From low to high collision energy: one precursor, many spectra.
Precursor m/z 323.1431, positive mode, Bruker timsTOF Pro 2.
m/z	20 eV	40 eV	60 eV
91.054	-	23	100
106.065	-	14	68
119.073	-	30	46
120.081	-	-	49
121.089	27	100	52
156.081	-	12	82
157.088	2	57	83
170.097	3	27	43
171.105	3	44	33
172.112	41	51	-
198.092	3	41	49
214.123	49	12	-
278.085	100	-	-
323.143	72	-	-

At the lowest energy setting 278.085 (C14H16NO3S+) is the base peak; at the highest, 91.054 (C7H7+) is.
1. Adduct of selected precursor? [M+H]+
2. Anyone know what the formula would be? C16H22N2O3S
3. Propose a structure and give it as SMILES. Cc1cc(S(=O)(=O)Nc2cc(CN(C)C)ccc2C)c(C)o1
